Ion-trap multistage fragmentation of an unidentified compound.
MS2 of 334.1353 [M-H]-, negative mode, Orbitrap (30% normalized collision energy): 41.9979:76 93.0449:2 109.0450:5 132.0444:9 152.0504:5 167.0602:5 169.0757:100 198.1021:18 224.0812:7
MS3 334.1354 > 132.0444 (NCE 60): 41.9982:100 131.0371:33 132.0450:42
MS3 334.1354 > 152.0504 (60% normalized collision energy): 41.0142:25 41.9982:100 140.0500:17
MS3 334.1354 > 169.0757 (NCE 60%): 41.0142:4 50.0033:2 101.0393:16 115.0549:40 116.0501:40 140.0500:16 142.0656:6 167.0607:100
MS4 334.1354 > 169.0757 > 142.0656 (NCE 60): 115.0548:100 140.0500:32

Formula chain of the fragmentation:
C20H17FN3O- -(C9H11FN2O)-> C11H6N-
Based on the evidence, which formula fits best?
C20H18FN3O
Chemical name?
2-(2-FLUOROPHENYL)-1-{4-PHENYL-1H,4H,5H,6H,7H-IMIDAZO[4,5-C]PYRIDIN-5-YL}ETHAN-1-ONE
Top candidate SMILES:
O=C(Cc1ccccc1F)N1CCc2[nH]cnc2C1c1ccccc1
